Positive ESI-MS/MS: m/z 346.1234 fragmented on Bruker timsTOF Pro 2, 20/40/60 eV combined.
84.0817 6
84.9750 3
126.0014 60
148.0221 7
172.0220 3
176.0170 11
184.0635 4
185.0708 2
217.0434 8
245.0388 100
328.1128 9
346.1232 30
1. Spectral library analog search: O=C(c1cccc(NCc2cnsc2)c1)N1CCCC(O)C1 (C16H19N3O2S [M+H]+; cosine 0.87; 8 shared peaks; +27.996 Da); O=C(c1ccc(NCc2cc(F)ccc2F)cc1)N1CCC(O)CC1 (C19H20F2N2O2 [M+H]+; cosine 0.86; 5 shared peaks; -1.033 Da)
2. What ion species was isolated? [M+H]+
3. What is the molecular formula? C17H19N3O3S
4. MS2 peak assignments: 328.1128 C17H18N3O2S+; 245.0388 C12H9N2O2S+; 217.0434 C11H9N2OS+; 184.0635 C11H8N2O+; 126.0014 C5H4NOS+; 84.0817 C5H10N+
5. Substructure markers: 84.0817 = tetrahydropyridinium (piperidine type)
6. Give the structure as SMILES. Cc1nscc1C(=O)Nc1cccc(C(=O)N2CCCC(O)C2)c1
7. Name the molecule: N-[3-(3-hydroxypiperidine-1-carbonyl)phenyl]-3-methyl-1,2-thiazole-4-carboxamide
